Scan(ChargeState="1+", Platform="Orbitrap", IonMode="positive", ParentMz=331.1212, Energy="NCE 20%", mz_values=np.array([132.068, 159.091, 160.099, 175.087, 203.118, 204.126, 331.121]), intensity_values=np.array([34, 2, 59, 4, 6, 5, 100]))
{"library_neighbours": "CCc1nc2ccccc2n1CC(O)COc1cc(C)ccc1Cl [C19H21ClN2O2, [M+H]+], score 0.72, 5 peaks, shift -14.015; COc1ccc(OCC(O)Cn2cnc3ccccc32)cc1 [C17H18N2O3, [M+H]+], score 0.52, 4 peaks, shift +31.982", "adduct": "[M+H]+", "formula": "C18H19ClN2O2", "precursor_ion": "C18H20ClN2O2+", "fragments": "204.126 C12H16N2O+; 203.118 C12H15N2O+; 175.087 C10H11N2O+; 160.099 C10H12N2+; 132.068 C8H8N2+", "groups": "benzene ring, imidazole, aryl chloride", "smiles": "C(Cn1c(COc2ccc(Cl)cc2)nc2ccccc21)OCC"}
